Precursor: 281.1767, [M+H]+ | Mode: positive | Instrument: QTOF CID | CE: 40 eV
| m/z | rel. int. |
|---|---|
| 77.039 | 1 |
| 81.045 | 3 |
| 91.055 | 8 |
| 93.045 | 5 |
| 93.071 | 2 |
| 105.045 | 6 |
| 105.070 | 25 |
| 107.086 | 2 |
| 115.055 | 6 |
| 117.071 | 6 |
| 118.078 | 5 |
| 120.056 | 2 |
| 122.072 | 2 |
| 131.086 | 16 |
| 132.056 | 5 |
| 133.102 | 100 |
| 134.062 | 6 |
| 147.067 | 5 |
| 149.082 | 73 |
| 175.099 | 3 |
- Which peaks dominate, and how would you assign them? 149.082 C7H9N4+, 133.102 C10H13+, 131.086 C10H11+, 105.070 C8H9+, 91.055 C7H7+
- Loss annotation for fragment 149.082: C10H12
- Give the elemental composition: C17H20N4
- Canonical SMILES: Cc1ccc(C(C)N(C)c2nc(C)cc(C#N)n2)c(C)c1
